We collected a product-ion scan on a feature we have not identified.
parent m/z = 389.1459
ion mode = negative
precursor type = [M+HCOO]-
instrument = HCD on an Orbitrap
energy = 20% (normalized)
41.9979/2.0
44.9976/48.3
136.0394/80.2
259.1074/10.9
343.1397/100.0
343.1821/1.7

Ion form [M+HCOO]-; neutral M computed as 389.1459 - 44.9982 = 344.1477.
Filtering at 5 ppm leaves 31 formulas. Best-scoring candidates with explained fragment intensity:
C12H21ClN8O2 +0.3 ppm, 99%
C11H21N8O3P +0.8 ppm, 99%
C17H20N4O4 -2.2 ppm, 99%
Equal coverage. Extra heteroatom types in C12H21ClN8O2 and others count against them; C17H20N4O4 stands (-2.2 ppm, RDBE 10).
My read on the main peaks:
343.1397 C17H19N4O4-, loss of formic acid from the adduct (CH2O2)
44.9976 CHO2-, loss of C17H20N4O4
Structure: Cc1noc(C2(NC(=O)Nc3ccc4c(c3)OCO4)CCCCC2)n1 (C17H20N4O4).
Alternative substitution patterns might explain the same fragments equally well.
